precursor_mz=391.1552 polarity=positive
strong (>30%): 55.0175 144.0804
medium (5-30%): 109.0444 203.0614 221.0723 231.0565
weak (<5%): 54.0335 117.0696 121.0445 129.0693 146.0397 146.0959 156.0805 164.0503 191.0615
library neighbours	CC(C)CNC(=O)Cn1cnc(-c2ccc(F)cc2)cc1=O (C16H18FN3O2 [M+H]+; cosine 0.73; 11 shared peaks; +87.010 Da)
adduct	[M+H]+
formula	C22H19FN4O2
diagnostic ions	109.0444 = fluorobenzyl
groups	amide; benzene ring; indole; pyrimidine; aryl fluoride
smiles	O=C(Cn1cnc(-c2ccc(F)cc2)cc1=O)NCCc1c[nH]c2ccccc12
instrument	Orbitrap ID-X
collision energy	NCE 60%
